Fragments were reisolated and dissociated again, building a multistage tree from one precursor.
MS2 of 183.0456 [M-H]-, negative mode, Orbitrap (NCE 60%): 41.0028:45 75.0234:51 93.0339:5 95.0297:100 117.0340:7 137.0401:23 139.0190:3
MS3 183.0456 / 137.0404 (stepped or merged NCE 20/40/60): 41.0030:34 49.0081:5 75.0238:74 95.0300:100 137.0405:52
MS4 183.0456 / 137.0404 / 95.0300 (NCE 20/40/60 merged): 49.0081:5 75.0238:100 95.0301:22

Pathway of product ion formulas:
C9H8FO3-, minus CH2O2 gives C8H6FO-, minus C2H2O gives C6H4F-
{"formula": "C9H9FO3", "smiles": "CC(O)(C(=O)O)c1cccc(F)c1", "name": "2-(3-fluorophenyl)-2-hydroxypropanoic acid"}
